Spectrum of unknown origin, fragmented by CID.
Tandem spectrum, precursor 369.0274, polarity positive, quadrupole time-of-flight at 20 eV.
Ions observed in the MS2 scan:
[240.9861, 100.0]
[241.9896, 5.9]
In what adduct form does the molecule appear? [M+H]+. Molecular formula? C15H17BrN2O2S. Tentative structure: Cc1ncsc1CNCc1cc(Br)c2c(c1)OCCCO2.
